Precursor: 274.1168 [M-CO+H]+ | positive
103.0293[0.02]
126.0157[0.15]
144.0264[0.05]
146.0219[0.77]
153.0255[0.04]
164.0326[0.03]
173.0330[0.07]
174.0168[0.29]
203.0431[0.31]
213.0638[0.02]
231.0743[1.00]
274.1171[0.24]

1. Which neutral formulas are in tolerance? C9H24N3O2PS2 (-1.1 ppm), C13H14F3N3O2 (+2.1 ppm), C11H19F3NO3P (-3.4 ppm), C12H19ClF3NO2 (-4.0 ppm); 37 CHNOPSFCl formulas within 10 ppm
2. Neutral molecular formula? C13H14F3N3O2
3. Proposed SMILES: C1(C)C(=O)NCCCN1C(=O)c1cccc(C(F)(F)F)n1
4. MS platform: Bruker timsTOF Pro 2
5. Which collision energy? 20/40/60 eV combined
6. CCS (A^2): 159.1
